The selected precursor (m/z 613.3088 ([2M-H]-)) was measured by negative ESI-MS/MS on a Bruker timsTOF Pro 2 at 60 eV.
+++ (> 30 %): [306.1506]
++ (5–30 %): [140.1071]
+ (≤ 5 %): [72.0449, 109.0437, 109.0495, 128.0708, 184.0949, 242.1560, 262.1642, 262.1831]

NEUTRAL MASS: 307.1584
FORMULA: C17H22FNO3
FRAGMENTS: 306.1506 C17H21FNO3-, 140.1071 C8H14NO-, 72.0449 C3H6NO-
SMILES: CC(CCc1ccccc1F)C(=O)N1CCC(C(=O)O)CC1
NAME: 1-[4-(2-fluorophenyl)-2-methylbutanoyl]piperidine-4-carboxylic acid
